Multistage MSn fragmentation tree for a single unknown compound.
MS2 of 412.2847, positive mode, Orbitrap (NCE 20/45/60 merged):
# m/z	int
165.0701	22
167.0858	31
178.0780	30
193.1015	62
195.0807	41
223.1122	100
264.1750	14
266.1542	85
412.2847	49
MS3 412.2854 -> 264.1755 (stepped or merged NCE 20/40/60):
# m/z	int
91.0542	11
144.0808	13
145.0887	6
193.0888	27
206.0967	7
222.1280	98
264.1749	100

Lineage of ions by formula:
C26H38NO3+ -(C7H16O3)-> C19H22N+
1. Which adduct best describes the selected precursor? [M+H]+
2. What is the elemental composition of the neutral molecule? C26H37NO3
3. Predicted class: Benzenoids > Benzene and substituted derivatives > Diphenylmethanes
4. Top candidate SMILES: CC(C)C(=O)Oc1ccc(CO)cc1C(CCN(C(C)C)C(C)C)c1ccccc1
5. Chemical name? Fesoterodine
